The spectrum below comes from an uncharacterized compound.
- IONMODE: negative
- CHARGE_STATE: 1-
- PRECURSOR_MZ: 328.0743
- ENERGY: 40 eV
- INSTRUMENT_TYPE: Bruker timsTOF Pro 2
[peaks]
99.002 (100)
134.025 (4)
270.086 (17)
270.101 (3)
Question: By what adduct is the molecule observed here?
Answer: [M-H]-
Question: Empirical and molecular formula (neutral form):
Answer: C14H14F3N3OS
Question: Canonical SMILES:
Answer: c1cc(CN(C)CC(=O)Nc2nccs2)ccc1C(F)(F)F
